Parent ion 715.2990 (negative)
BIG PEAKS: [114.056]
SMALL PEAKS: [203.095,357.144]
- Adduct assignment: [2M-H]-
- Calc. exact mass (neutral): 358.1529
- Write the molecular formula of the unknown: C19H22N2O5
- Can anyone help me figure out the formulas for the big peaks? 357.144 C19H21N2O5-, 114.056 C5H8NO2-
- Any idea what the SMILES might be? Cc1noc(C)c1COc1ccc(CC(=O)N2CCCC2C(=O)O)cc1
- Assigned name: 1-(2-{4-[(3,5-dimethyl-1,2-oxazol-4-yl)methoxy]phenyl}acetyl)pyrrolidine-2-carboxylic acid
- Instrument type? Bruker timsTOF Pro 2
- Collision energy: 60 eV
- Collision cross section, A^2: 258.4
